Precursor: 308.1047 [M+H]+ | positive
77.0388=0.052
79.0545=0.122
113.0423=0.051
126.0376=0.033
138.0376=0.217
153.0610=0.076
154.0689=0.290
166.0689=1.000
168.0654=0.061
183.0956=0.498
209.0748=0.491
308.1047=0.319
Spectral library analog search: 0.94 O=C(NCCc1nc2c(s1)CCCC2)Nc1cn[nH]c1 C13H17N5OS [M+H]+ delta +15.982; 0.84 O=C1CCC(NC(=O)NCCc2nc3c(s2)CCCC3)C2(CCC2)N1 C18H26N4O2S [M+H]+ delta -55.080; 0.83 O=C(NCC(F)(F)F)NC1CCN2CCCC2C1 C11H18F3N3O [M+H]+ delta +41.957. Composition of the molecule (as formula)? C12H16F3N3OS. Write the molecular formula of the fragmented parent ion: C12H17F3N3OS+. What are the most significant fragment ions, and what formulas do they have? 209.0748 C10H13N2OS+, 183.0956 C9H15N2S+, 166.0689 C9H12NS+. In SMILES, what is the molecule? O=C(NCCc1nc2c(s1)CCCC2)NCC(F)(F)F. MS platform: Bruker timsTOF Pro 2. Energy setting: 20/40/60 eV combined. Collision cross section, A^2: 165.2.
